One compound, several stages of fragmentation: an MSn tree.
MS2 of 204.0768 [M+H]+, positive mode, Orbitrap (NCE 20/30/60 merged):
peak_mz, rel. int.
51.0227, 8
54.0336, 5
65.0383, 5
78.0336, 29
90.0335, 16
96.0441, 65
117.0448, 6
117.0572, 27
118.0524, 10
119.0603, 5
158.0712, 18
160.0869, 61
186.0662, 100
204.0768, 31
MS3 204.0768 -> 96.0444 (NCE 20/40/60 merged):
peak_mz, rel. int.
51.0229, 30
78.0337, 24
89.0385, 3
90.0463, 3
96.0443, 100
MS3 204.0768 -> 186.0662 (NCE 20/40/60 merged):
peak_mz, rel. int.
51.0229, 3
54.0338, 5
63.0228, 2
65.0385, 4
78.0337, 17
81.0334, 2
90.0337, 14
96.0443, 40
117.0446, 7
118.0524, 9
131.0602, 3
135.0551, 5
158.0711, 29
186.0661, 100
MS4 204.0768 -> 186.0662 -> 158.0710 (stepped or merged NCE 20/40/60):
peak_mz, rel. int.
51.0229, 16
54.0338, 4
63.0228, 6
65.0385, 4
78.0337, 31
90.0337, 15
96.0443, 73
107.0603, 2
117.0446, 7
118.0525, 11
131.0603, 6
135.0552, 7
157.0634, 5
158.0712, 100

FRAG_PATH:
C10H10N3O2+ -(H2O)-> C10H8N3O+ -(CO)-> C9H8N3+
Top-ranked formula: C10H9N3O2. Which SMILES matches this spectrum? Cc1cc(C(=O)O)nn1-c1ccccn1.
